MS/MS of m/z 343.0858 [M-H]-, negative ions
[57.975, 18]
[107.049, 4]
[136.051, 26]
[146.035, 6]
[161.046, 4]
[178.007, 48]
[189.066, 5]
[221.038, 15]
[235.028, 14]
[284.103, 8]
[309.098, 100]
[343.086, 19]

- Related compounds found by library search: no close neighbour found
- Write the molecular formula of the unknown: C16H16N4O3S
- Which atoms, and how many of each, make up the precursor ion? C16H15N4O3S-
- Annotate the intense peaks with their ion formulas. 235.028 C9H7N4O2S-, 221.038 C10H9N2O2S-, 178.007 C7H4N3OS-, 136.051 C6H6N3O-, 107.049 C7H7O-, 57.975 CNS-
- how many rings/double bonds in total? 11
- Which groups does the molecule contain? amide, benzene ring, pyridine
- Putative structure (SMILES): c1cc(C(=O)NNC(=S)NC(=O)COc2cccc(C)c2)ccn1
- Instrument: Orbitrap ID-X
- CE: NCE 20%
